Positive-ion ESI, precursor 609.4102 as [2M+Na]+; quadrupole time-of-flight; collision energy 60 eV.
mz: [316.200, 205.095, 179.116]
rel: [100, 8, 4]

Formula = C16H27N3O2
Precursor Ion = C32H54N6NaO4+
Fragments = 316.200 C16H27N3NaO2+, 205.095 C9H14N2NaO2+, 179.116 C8H16N2NaO+
Rdbe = 5
Smiles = C(CNC(=O)NCCC1=CCCC1)C(=O)N1CCCCC1
